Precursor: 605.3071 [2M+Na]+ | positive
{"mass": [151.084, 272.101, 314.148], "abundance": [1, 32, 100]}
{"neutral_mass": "291.1583", "formula": "C15H21N3O3", "smiles": "CC(C)Oc1ncccc1C(=O)NC1CCCCNC1=O", "instrument": "Bruker timsTOF Pro 2", "collision_energy": "40 eV", "ccs": "248.0"}
